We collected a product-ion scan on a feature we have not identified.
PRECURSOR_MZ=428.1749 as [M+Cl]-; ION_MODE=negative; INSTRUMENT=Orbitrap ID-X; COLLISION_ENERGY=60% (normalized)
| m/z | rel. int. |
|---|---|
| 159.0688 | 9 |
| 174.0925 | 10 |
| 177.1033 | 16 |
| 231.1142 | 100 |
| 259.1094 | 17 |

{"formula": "C23H27N3O3", "groups": "amide; lactam; benzene ring", "smiles": "CCc1ccccc1N1CC(C(=O)Nc2ccc(CC(=O)N(C)C)cc2)CC1=O"}
